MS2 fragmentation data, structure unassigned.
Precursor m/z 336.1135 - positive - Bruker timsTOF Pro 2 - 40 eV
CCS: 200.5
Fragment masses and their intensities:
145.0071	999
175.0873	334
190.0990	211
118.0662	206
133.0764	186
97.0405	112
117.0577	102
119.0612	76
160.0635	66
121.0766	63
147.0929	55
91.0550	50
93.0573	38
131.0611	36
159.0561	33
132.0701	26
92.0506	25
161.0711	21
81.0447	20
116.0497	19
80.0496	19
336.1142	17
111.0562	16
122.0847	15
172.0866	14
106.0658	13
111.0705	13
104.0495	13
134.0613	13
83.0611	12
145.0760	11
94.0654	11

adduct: [M+H]+
formula: C14H17N5O3S
smiles: CN1C(=O)CC(NS(=O)(=O)c2cnn(C)c2)C1c1cccnc1
